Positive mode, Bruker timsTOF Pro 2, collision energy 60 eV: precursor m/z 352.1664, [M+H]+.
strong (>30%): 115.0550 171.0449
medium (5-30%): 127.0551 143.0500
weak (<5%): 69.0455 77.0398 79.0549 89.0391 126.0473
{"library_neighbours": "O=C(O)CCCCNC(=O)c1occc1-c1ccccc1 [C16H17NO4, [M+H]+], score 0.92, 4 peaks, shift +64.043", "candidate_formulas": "C20H21N3O3 (+2.4 ppm), C14H23F2N3O5 (-4.1 ppm), C15H21F4N3O2 (+6.1 ppm); 51 CHNOPSFCl formulas within 10 ppm", "formula": "C20H21N3O3", "precursor_ion": "C20H22N3O3+", "smiles": "O=C(NC1CC(Cn2cccn2)CC1O)c1occc1-c1ccccc1"}
